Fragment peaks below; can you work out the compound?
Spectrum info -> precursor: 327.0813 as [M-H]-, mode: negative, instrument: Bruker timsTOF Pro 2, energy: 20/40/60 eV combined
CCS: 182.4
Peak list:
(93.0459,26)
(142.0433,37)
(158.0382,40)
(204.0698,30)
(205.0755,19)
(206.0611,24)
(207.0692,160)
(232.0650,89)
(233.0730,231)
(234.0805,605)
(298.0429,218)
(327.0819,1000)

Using [M-H]-, the arithmetic 327.0813 + 1.0073 gives 328.0886 Da for M.
Taking C17H16N2O3S from the 78 candidates at 10 ppm (+1.3 ppm error, RDBE 11).
Given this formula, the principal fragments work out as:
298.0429 C15H10N2O3S-, loss of C2H5
142.0433 C10H6O-, loss of C7H9N2O2S
Our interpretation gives 6-ethoxy-N-(4-pyridinyl)-2-naphthalenesulfonamide (C17H16N2O3S): CCOc1ccc2cc(S(=O)(=O)Nc3ccncc3)ccc2c1
